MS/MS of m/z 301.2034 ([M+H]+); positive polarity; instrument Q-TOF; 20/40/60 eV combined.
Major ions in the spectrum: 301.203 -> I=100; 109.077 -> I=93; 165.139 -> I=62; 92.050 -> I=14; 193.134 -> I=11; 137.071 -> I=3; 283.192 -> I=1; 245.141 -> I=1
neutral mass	300.1950
candidate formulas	C15H29N2O2P (-1.8 ppm), C17H24N4O (+3.7 ppm), C14H28N4OS (-7.5 ppm), C16H28O5 (+8.2 ppm); 11 CHNOPSFCl formulas within 10 ppm
formula	C17H24N4O
fragments	165.139 C10H17N2+; 109.077 C6H9N2+; 92.050 C6H6N+
rdbe	8
name	2-[3,5-dimethyl-1-(2-methylpropyl)-1H-pyrazol-4-yl]-N-[(pyridin-2-yl)methyl]acetamide
smiles	Cc1nn(CC(C)C)c(C)c1CC(=O)NCc1ccccn1
